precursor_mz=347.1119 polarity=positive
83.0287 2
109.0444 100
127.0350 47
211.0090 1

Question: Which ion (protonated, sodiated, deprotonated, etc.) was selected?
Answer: [M+H]+
Question: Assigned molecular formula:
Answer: C17H13F3N4O
Question: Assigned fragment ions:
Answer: 127.0350 C7H5F2+; 109.0444 C7H6F+
Question: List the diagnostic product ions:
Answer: 109.0444 = fluorobenzyl
Question: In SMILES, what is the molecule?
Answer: O=C(NCc1ccc(F)cc1F)c1cn(Cc2ccc(F)cc2)nn1
Question: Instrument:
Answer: Orbitrap ID-X
Question: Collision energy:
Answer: 60% (normalized)
